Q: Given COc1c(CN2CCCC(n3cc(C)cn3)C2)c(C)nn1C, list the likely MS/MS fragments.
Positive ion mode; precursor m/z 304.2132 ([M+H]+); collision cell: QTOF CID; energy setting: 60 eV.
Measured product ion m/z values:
123.0555(100) "C6H7N2O+"
124.0635(68)
95.0609(34) "C5H7N2+"
139.0871(30) "C7H11N2O+"
81.0453(6) "C4H5N2+"
96.0450(5) "C5H6NO+"
82.0655(2) "C5H8N+"
CCS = 173.1
